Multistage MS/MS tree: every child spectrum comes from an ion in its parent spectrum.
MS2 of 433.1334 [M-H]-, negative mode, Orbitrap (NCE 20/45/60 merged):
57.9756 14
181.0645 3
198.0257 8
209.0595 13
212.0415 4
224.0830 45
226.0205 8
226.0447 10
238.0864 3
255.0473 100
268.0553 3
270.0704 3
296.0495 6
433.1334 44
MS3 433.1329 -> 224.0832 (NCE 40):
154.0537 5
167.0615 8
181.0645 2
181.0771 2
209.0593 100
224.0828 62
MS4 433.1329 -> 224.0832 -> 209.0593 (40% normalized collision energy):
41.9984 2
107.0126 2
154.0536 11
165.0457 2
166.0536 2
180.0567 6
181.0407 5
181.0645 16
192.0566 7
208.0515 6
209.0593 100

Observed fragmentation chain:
C23H21N4O3S- -(C10H11NO2S)-> C13H10N3O- -(CH3)-> C12H7N3O-
{"formula": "C23H22N4O3S", "smiles": "COc1ccccc1CNC(=O)CSc1nc2c(-c3ccccc3)c[nH]c2c(=O)n1C"}
